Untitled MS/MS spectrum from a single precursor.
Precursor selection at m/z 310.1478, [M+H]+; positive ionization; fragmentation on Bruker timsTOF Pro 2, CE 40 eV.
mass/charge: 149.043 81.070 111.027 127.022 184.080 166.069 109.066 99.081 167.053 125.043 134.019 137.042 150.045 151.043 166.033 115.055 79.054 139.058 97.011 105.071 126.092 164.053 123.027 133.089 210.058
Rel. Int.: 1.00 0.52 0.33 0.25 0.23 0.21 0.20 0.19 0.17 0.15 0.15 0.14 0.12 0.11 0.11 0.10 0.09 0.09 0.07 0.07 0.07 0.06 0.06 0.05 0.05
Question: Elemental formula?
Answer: C16H23NO3S
Question: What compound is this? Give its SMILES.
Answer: CC1(CNC(=O)C2(O)CCCCC2)OCCc2sccc21
